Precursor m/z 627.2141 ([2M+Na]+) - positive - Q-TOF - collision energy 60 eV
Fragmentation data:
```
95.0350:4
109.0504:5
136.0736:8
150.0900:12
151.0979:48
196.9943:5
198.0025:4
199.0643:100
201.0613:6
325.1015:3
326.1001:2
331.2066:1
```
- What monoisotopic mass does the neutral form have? 302.1123
- Molecular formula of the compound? C13H22N2O2S2
- Connectivity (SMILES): C(=O)(NCC(C)C)C(C)S(=O)Cc1csc(CC)n1
